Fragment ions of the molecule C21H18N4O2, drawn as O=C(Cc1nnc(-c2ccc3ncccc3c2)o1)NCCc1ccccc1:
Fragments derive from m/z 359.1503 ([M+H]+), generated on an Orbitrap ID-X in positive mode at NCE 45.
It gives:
171.055 [999], 359.150 [314] "C21H19N4O2+", 238.061 [223] "C13H8N3O2+", 155.060 [110], 172.063 [96], 105.070 [77] "C8H9+", 212.082 [47] "C12H10N3O+", 211.074 [21]
